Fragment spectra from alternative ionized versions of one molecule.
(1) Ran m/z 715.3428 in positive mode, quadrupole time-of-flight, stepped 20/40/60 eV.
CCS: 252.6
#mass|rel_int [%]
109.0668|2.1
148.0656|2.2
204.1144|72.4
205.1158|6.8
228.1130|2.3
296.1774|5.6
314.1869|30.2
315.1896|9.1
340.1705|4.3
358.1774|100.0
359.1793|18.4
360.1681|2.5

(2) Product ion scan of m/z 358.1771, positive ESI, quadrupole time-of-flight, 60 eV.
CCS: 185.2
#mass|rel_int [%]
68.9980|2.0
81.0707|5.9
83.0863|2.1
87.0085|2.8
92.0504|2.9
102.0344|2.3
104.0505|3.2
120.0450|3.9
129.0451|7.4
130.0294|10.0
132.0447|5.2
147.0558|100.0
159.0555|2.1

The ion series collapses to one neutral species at 357.1678 from 715.3428 as [2M+H]+; 357.1698 from 358.1771 as [M+H]+.
Give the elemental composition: C19H23N3O4
Which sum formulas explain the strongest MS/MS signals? from the [M+H]+ precursor, 147.0558 C8H7N2O+, 132.0447 C8H6NO+, 130.0294 C8H4NO+, 129.0451 C8H5N2+, 81.0707 C6H9+
Name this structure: 2-cyclopentyl-2-{ethyl[(4-oxo-3,4-dihydroquinazolin-2-yl)methyl]carbamoyl}acetic acid
Which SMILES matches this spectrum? CCN(Cc1nc2ccccc2c(=O)[nH]1)C(=O)C(C(=O)O)C1CCCC1
